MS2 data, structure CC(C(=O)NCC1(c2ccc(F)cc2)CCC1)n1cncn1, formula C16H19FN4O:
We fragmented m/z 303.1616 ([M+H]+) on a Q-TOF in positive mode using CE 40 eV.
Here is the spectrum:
**Low abundance (0-5%)** 84.0814 [C5H10N+] / 121.0459 [C8H6F+] / 135.0613 [C9H8F+] / 149.0768 [C10H10F+] / 178.1039 [C11H13FN+] / 206.1354 [C13H17FN+]
**Less abundant (5-30%)** 123.0612 [C8H8F+] / 163.0928 [C11H12F+]
**Abundant (30-100%)** 109.0455 [C7H6F+]
CCS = 167.1
